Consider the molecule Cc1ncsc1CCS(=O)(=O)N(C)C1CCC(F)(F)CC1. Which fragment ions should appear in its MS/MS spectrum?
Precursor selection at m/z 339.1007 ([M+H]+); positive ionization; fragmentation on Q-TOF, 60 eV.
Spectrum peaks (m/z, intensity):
strong (>30%): 126.038 [C6H8NS+]
medium (5-30%): 99.027 112.022 [C5H6NS+]
weak (<5%): 99.014 [C4H5NS+]
Collision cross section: 177.6
